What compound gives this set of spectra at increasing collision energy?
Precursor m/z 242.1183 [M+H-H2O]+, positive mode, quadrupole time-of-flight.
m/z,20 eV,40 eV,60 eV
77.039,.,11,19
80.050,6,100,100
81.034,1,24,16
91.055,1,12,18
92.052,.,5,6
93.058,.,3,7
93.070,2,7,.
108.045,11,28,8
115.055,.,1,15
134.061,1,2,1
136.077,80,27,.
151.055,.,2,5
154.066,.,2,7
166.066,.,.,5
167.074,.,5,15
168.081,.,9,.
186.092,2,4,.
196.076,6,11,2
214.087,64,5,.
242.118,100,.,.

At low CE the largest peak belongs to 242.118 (C15H16NO2+); by high CE, 80.050 (C5H6N+) is largest.
Q: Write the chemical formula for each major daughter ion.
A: 214.087 C13H12NO2+, 196.076 C13H10NO+, 167.074 C12H9N+, 136.077 C8H10NO+, 108.045 C6H6NO+, 91.055 C7H7+, 80.050 C5H6N+, 77.039 C6H5+
Q: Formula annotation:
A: C15H17NO3
Q: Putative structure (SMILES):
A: CCOc1cccc(COc2ccccc2CO)n1
